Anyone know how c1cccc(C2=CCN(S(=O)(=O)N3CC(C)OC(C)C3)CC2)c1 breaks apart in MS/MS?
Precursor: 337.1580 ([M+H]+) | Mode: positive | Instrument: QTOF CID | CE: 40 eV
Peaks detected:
84.045 77
84.081 45
96.081 83
98.097 36
112.076 999
114.092 277
128.063 90
143.086 79
CCS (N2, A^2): 182.2
